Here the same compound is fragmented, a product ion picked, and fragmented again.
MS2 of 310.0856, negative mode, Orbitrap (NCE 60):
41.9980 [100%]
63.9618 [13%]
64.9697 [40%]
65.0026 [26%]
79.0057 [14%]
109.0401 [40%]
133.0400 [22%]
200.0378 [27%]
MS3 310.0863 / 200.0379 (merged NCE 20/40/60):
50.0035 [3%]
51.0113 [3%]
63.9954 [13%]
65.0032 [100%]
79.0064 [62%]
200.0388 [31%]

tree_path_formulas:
C13H16N3O4S-, minus C5H6N2O gives C8H10NO3S-
Question: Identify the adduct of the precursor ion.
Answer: [M-H]-
Question: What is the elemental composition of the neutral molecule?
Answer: C13H17N3O4S
Question: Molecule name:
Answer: 5-(5-CYCLOPROPYL-1,3,4-OXADIAZOL-2-YL)-N-(2-METHYLPROPYL)FURAN-2-SULFONAMIDE
Question: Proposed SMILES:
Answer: CC(C)CNS(=O)(=O)c1ccc(-c2nnc(C3CC3)o2)o1
